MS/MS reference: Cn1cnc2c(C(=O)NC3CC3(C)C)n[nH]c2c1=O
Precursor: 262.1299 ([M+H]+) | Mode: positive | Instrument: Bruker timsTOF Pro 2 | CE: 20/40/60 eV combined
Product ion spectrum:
strong (>30%): 177.041 [C7H5N4O2+]
medium (5-30%): 194.068 [C7H8N5O2+] 262.130 [C12H16N5O2+] 206.068 [C8H8N5O2+] 86.097 [C5H12N+]
weak (<5%): 244.120 [C12H14N5O+] 176.057 [C7H6N5O+]
CCS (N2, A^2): 159.1
